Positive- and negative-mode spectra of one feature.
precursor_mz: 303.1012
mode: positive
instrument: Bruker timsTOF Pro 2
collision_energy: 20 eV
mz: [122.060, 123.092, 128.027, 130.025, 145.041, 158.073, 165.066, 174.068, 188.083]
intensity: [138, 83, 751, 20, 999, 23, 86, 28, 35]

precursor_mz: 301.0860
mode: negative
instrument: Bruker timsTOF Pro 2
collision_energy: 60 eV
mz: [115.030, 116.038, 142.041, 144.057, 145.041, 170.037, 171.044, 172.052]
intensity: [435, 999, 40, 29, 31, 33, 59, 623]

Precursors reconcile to 302.0939 from 303.1012 as [M+H]+; 302.0933 from 301.0860 as [M-H]-.
FORMULA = C15H15ClN4O
FRAGMENTS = from the [M+H]+ precursor, 145.041 C8H5N2O+, 128.027 C6H7ClN+, 123.092 C7H11N2+
SMILES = CN(Cc1cc(Cl)cn1C)C(=O)c1ccc2[nH]cnc2c1
